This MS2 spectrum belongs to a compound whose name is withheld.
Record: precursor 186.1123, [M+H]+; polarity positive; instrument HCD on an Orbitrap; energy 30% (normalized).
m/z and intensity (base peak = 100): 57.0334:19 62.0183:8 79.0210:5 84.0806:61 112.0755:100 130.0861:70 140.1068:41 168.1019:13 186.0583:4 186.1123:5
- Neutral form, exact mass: 185.1052
- Looking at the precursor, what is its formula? C9H16NO3+
- What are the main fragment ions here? 140.1068 C8H14NO+; 130.0861 C6H12NO2+; 112.0755 C6H10NO+; 84.0806 C5H10N+; 57.0334 C3H5O+
- Determine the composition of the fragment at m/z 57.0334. C3H5O+
- Which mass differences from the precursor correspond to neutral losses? CH2O2 (formic acid (or H2O + CO)) to 140.1068
- Which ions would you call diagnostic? 84.0806 = tetrahydropyridinium (piperidine type)
- Molecular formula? C9H15NO3
- What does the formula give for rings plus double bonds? 3
- Which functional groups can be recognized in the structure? carboxylic acid, amide, piperidine
- Elucidated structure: CCC(=O)N1CCCC(C(=O)O)C1
